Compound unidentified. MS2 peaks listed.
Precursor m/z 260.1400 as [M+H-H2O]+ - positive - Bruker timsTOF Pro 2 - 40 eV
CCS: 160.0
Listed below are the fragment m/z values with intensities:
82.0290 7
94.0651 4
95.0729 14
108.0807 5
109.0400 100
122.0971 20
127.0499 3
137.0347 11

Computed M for [M+H-H2O]+: 260.1400 + 17.0033 = 277.1433
Candidate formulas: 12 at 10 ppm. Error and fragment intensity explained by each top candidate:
C11H20FN3O4 -1.8 ppm, 93%
C14H19N3O3 +2.3 ppm, 100%
C9H20ClN7O +5.4 ppm, 96%
C8H20N7O2P +6.1 ppm, 100%
C11H23N3O3S -9.8 ppm, 93%
Candidate C14H19N3O3 preferred (+2.3 ppm, RDBE 7); candidates such as C8H20N7O2P achieve the same coverage only with more heteroatom kinds.
Going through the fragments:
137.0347 C6H5N2O2+, loss of C8H13N
122.0971 C8H12N+, loss of C6H6N2O2
109.0400 C5H5N2O+, loss of C9H13NO
108.0807 C7H10N+, loss of C7H8N2O2
95.0729 C6H9N+, loss of C8H9N2O2
94.0651 C6H8N+, loss of C8H10N2O2
82.0290 C4H4NO+, loss of C10H14N2O
Fragment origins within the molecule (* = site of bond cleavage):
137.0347 *C(=O)c1ncc(OC)cn1
122.0971 *N1CCCC(*)(C2CC2)C1
109.0400 *c1ncc(OC)cn1
Final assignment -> 3-cyclopropyl-1-(5-methoxypyrimidine-2-carbonyl)piperidin-3-ol, C14H19N3O3, COc1cnc(C(=O)N2CCCC(O)(C3CC3)C2)nc1
